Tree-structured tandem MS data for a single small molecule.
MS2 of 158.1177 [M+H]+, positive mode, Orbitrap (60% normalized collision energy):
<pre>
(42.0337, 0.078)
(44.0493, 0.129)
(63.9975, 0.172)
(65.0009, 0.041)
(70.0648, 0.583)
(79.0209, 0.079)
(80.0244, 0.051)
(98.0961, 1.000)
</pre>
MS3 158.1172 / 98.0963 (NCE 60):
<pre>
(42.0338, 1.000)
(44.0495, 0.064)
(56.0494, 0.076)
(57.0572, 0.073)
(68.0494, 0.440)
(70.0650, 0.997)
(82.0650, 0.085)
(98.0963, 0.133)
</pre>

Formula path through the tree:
C8H16NO2+, minus C2H4O2 gives C6H12N+
formula	C8H15NO2
smiles	CN1CCCCC1CC(=O)O
